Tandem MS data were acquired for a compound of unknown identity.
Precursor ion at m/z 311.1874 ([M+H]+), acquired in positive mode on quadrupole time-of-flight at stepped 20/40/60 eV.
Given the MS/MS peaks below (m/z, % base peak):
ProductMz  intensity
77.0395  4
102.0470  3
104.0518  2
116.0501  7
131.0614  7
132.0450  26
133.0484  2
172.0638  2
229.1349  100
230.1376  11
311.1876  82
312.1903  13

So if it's [M+H]+, the molecule itself is 311.1874 - 1.0073 = 310.1801 Da.
23 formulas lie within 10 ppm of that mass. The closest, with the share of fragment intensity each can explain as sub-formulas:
C10H24ClFN8 +1.5 ppm, 72%
C18H22N4O +2.5 ppm, 84%
C8H20F2N10O +3.7 ppm, 59%
C10H26N6O3S +4.6 ppm, 63%
C13H22F4N4 +6.7 ppm, 59%
Chosen: C18H22N4O. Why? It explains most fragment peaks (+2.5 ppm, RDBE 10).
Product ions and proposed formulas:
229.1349 C14H17N2O+, loss of C4H6N2
131.0614 C8H7N2+, loss of C10H16N2O
77.0395 C6H5+, loss of C12H18N4O; phenyl
Compound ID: 3-{3-[(2-methyl-1H-imidazol-1-yl)methyl]phenyl}-5-(2-methylbutyl)-1,2,4-oxadiazole; molecular formula C18H22N4O; SMILES n1c(-c2cccc(Cn3ccnc3C)c2)noc1CC(C)CC
